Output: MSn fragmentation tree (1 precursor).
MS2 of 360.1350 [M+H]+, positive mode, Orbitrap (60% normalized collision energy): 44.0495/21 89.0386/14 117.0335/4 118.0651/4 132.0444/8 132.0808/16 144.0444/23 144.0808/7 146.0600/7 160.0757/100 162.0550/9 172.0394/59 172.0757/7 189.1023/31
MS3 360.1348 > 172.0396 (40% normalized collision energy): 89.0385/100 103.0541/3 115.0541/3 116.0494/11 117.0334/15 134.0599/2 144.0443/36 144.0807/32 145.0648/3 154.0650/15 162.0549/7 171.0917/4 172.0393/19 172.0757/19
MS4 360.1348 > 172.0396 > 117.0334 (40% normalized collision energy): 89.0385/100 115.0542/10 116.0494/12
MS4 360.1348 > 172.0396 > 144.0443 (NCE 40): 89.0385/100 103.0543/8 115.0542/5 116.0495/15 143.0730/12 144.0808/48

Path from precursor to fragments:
C21H18N3O3+ -(C11H12N2O)-> C10H6NO2+ -(C2HNO)-> C8H5O+
C21H18N3O3+ -(C11H12N2O)-> C10H6NO2+ -(CO)-> C9H6NO+
Formula	C21H17N3O3
Smiles	O=C(c1c[nH]c(=O)c2ccccc12)N1CCC2(C1)C(=O)Nc1ccccc12
